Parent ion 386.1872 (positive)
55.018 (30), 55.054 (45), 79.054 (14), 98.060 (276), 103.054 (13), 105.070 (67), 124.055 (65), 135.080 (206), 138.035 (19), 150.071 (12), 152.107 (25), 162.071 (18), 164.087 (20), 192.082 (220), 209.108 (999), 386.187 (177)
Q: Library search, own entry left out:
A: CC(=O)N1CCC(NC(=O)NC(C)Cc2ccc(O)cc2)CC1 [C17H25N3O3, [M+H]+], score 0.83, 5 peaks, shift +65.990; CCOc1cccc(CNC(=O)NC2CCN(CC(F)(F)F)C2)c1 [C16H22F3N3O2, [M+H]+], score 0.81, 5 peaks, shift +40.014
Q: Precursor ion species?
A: [M+H]+
Q: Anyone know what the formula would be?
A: C21H24FN3O3
Q: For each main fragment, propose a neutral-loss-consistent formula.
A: 209.108 C11H14FN2O+; 192.082 C11H11FNO+; 135.080 C9H11O+; 124.055 C7H7FN+; 105.070 C8H9+; 98.060 C5H8NO+; 55.054 C4H7+
Q: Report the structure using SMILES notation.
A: COc1ccc(CCNC(=O)NCC2CC(=O)N(c3ccc(F)cc3)C2)cc1
Q: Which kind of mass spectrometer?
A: Orbitrap ID-X
Q: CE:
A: NCE 15/20/30/60 merged
